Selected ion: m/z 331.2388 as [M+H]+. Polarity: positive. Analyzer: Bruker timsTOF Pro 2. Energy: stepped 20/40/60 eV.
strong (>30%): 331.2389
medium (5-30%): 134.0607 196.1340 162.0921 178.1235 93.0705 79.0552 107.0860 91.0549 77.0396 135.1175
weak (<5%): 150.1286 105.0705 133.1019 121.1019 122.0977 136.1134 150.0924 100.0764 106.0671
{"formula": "C20H30N2O2", "smiles": "Cn1ccc(C(=O)N2CCC3(CCC(O)CC3)CC2)c1C1CCC1"}
